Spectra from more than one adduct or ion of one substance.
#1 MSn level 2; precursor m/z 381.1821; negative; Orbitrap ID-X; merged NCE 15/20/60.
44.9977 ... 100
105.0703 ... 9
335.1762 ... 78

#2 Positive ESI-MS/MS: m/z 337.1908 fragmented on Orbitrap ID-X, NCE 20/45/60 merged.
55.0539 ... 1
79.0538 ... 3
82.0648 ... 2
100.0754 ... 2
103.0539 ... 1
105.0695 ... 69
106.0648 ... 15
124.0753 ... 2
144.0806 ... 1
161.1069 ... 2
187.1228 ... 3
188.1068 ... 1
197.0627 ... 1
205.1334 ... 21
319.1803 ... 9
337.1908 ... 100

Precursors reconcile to 336.1839 from 381.1821 as [M+HCOO]-; 336.1835 from 337.1908 as [M+H]+.
FORMULA	C21H24N2O2
FRAGMENTS	from the [M+H]+ precursor, 319.1803 C21H23N2O+; 205.1334 C12H17N2O+; 106.0648 C7H8N+; 105.0695 C8H9+; 79.0538 C6H7+
SMILES	Cc1cccc(CC(=O)Nc2ccc(C)c(N3CCCCC3=O)c2)c1
